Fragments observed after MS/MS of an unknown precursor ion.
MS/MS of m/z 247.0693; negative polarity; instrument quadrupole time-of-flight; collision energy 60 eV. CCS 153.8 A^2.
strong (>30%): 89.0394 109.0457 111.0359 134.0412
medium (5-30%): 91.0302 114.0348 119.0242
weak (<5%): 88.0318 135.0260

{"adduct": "[M-H]-", "formula": "C13H10F2N2O", "smiles": "O=C(Cc1cccc(F)c1)Nc1ccncc1F"}
